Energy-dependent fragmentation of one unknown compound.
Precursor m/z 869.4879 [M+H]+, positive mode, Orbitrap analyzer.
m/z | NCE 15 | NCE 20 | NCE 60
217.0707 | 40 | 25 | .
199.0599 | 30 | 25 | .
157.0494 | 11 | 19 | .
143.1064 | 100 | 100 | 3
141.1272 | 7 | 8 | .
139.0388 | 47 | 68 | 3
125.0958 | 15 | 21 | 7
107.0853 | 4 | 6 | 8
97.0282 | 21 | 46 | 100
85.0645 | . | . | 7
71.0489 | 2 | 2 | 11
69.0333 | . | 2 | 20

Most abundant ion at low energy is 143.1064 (C8H15O2+); at high energy it is 97.0282 (C5H5O2+).
{"formula": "C45H72O16", "name": "Isoastragaloside I", "smiles": "CC(=O)OC1COC(OC2CCC34CC35CCC3(C)C(C6(C)CCC(C(C)(C)O)O6)C(O)CC3(C)C5CC(OC3OC(CO)C(O)C(O)C3O)C4C2(C)C)C(OC(C)=O)C1O", "reported_from": "Astragalus mongholicus, Astragalus membranaceus, Astragalus spinosus"}
